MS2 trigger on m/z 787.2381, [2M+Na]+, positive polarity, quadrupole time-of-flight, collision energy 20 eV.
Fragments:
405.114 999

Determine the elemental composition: C20H16F2N4O2.
